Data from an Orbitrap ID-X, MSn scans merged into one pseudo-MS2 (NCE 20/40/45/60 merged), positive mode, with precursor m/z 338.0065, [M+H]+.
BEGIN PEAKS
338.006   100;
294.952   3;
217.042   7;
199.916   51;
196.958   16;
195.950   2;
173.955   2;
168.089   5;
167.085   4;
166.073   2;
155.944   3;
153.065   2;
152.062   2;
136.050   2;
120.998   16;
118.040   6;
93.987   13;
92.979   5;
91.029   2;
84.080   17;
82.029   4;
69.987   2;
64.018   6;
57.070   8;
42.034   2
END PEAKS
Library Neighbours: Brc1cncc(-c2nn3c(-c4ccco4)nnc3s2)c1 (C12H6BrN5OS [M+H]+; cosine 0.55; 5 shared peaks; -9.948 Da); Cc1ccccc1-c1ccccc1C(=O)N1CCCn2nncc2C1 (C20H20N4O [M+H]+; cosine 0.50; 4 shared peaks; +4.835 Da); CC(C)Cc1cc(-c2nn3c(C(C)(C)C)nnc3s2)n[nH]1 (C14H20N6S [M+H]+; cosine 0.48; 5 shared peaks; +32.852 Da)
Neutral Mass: 336.9997
Formula: C12H12BrN5S
Precursor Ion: C12H13BrN5S+
Fragments: 217.042 C9H7N5S+; 57.070 C4H9+
Diagnostic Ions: 57.070 = butyl cation
Rdbe: 9
Groups: pyridine, aryl bromide
Smiles: CC(C)Cc1nnc2sc(-c3cncc(Br)c3)nn12
Name: 6-(5-bromo-3-pyridinyl)-3-isobutyl[1,2,4]triazolo[3,4-b][1,3,4]thiadiazole
